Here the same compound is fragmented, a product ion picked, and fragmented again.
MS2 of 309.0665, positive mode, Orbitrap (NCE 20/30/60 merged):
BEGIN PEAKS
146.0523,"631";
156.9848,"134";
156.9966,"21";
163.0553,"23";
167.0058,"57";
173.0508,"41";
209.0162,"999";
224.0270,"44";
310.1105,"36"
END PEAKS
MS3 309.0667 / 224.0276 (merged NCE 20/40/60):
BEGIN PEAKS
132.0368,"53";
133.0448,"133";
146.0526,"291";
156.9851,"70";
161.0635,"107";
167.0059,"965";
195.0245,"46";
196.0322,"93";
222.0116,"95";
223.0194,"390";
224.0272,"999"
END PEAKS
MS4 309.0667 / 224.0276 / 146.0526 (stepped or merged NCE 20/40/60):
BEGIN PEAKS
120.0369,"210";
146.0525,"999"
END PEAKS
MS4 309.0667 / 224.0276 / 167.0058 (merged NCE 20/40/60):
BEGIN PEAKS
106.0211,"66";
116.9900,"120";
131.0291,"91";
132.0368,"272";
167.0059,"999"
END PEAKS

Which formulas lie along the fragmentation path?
C12H11ClFN6O+, minus CH3N5 gives C11H8ClFNO+, minus CHClNO gives C10H7F+
C12H11ClFN6O+, minus CH3N5 gives C11H8ClFNO+, minus C2H3NO gives C9H5ClF+
What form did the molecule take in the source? [M+H]+. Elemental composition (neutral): C12H10ClFN6O. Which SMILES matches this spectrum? Nc1nnnn1NCc1ccc(-c2ccc(F)c(Cl)c2)o1.
